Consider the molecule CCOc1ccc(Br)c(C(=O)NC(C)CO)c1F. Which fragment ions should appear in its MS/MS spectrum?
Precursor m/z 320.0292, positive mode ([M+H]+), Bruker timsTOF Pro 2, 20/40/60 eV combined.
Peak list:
MAJOR (over 30%) at m/z 160.9400 [C5H3BrF+] 216.9304 [C7H3BrFO2+] 244.9612 [C9H7BrFO2+].
MODERATE (5 to 30%) at m/z 110.0164 188.9349 [C6H3BrFO+] 320.0292 [C12H16BrFNO3+].
MINOR (up to 5%) at m/z 82.0218 110.9244 134.9246 302.0187 [C12H14BrFNO2+].
